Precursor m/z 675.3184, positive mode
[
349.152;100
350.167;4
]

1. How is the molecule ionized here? [2M+Na]+
2. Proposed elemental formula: C19H22N2O3
3. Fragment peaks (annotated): 349.152 C19H22N2NaO3+
4. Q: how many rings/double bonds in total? 10
5. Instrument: Bruker timsTOF Pro 2
6. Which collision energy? 40 eV
7. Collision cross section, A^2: 251.3
